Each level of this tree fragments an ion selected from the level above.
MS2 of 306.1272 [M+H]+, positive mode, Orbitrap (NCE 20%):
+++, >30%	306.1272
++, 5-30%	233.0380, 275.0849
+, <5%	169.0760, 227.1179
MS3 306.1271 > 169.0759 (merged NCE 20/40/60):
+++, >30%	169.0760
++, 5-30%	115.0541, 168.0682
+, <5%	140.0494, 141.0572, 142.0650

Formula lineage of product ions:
C15H20N3O2S+ -(C4H11NO2S)-> C11H9N2+
{"formula": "C15H19N3O2S", "smiles": "CNS(=O)(=O)c1cccnc1Nc1cccc(C(C)C)c1"}
